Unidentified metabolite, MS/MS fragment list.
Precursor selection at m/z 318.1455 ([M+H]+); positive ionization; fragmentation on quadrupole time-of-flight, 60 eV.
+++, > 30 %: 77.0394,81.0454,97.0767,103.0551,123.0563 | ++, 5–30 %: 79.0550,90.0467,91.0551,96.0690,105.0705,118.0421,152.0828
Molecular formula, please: C16H19N3O4
Any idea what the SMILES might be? C(Cc1ccc(C(=O)O)cc1OC)NC(=O)c1cc(C)nn1C
